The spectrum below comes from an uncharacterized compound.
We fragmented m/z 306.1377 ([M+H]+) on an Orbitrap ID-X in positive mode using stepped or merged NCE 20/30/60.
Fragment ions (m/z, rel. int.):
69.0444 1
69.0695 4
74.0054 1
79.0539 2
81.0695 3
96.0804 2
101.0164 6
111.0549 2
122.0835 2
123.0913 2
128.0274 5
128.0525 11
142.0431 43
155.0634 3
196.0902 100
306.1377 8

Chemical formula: C14H19N5OS
Structure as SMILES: Cc1cnc(OCC2CCCN(c3nc(C)ns3)C2)nc1
